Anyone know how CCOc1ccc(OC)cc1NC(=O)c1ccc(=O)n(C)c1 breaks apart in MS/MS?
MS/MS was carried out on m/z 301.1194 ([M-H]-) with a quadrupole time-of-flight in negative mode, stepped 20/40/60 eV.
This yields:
s, > 30 %: 301.118 [C16H17N2O4-]	257.056 [C13H9N2O4-]	258.065 [C13H10N2O4-]	273.088 [C14H13N2O4-]	229.061 [C12H9N2O3-] | m, 5–30 %: 272.082 [C14H12N2O4-]	175.051	201.067 | w, ≤ 5 %: 213.067 [C12H9N2O2-]	213.029	214.040	115.029
